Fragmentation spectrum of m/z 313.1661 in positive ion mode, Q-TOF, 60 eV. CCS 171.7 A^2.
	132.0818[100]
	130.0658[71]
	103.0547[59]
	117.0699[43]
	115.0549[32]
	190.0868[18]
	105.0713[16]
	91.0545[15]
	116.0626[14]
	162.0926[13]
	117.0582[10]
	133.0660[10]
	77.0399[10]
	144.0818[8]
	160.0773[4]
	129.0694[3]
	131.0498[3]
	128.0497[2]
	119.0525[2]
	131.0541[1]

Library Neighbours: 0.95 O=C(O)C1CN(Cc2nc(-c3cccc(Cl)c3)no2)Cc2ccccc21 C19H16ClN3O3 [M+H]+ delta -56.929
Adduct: [M+H]+
Formula: C17H20N4O2
Precursor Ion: C17H21N4O2+
Smiles: n1nc(CN2Cc3ccccc3C(C(=O)O)C2)n(C2CC2)c1C
